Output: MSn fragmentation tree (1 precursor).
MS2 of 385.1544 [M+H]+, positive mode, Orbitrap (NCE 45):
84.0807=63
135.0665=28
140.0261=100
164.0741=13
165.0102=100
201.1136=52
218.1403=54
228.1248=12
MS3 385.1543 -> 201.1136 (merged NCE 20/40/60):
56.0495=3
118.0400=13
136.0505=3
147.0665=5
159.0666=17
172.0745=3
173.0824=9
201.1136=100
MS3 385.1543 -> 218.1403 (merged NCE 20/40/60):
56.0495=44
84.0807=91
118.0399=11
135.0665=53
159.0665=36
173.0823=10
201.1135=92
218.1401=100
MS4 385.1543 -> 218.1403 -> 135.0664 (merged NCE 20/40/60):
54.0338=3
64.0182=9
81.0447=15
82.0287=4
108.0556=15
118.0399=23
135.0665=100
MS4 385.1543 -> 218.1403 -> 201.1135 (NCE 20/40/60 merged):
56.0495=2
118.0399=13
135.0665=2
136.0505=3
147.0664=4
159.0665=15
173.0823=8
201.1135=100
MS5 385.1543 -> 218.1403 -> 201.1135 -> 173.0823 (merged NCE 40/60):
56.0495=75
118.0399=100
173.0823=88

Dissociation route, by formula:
C19H22ClN6O+ -(C8H9ClN2O)-> C11H13N4+
C19H22ClN6O+ -(C8H6ClNO)-> C11H16N5+ -(C5H9N)-> C6H7N4+
C19H22ClN6O+ -(C8H6ClNO)-> C11H16N5+ -(H3N)-> C11H13N4+ -(C2H4)-> C9H9N4+
- what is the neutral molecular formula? C19H21ClN6O
- Candidate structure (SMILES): O=C(CNc1cccc(Cl)c1)NC1CCCN(c2ncnc3[nH]ccc23)C1
- So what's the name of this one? BTK IN-1
